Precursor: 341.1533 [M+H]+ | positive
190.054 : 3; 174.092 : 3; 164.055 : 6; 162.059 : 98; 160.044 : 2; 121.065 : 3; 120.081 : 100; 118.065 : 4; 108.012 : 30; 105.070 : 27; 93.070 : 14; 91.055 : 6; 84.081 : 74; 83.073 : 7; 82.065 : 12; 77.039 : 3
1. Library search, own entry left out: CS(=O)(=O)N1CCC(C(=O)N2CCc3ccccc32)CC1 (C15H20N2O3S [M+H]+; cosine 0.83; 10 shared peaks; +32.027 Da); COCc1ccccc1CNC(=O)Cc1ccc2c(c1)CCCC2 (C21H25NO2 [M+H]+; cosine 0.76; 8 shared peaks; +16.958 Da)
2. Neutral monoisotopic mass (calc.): 340.1457
3. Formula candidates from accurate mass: C16H24N2O4S (+1.0 ppm), C11H19F3N6O3 (-3.1 ppm), C11H25ClN6O2S (+3.5 ppm), C15H29ClO4S (-4.4 ppm); 57 CHNOPSFCl formulas within 10 ppm
4. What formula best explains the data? C16H24N2O4S
5. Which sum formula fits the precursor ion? C16H25N2O4S+
6. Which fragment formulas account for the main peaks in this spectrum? 162.059 C6H12NO2S+; 120.081 C8H10N+; 108.012 C2H6NO2S+; 105.070 C8H9+; 93.070 C7H9+; 84.081 C5H10N+; 83.073 C5H9N+; 82.065 C5H8N+
7. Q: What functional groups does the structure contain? amide, methoxy, sulfonamide, benzene ring, piperidine
8. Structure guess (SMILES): C1CC(C(=O)NCc2ccccc2COC)CCN1S(C)(=O)=O
9. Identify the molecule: 1-methanesulfonyl-N-{[2-(methoxymethyl)phenyl]methyl}piperidine-4-carboxamide
10. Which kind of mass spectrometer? Bruker timsTOF Pro 2
11. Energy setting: 40 eV
12. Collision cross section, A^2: 173.3
